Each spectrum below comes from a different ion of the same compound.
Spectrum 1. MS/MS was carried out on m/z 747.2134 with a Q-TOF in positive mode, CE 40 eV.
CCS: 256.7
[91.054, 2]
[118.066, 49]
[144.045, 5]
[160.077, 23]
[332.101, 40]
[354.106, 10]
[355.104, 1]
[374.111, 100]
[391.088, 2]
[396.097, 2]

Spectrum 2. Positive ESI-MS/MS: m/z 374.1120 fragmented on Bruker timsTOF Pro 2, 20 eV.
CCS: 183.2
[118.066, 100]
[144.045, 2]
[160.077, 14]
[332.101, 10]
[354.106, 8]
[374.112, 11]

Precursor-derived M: 373.1031 from 747.2134 as [2M+H]+; 373.1047 from 374.1120 as [M+H]+.
Identify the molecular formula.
C19H14F3N3O2
Annotated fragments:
from the [M+H]+ precursor, 354.106 C19H14F2N3O2+; 332.101 C17H13F3N3O+
Structure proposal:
CC(=O)N1c2ccccc2CC1c1nc(C(F)(F)c2ccc(F)cc2)no1
